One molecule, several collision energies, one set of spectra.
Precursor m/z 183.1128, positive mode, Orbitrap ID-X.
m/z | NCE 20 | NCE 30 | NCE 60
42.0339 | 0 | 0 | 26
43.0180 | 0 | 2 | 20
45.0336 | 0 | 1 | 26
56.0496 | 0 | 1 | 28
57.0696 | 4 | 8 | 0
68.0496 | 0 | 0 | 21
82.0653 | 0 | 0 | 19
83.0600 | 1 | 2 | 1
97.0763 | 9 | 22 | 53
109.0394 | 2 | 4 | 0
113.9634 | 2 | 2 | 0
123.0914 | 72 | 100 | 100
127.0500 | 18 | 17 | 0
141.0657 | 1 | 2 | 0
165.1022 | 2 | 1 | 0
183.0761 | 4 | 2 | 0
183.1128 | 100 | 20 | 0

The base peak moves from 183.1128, C9H15N2O2+, at the lowest energy to 123.0914, C7H11N2+, at the highest.
1. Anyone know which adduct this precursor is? [M+H]+
2. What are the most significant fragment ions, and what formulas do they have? 123.0914 C7H11N2+; 97.0763 C5H9N2+; 45.0336 C2H5O+; 43.0180 C2H3O+
3. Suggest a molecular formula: C9H14N2O2
4. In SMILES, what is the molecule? Cc1n[nH]c(C)c1C(C)CC(=O)O
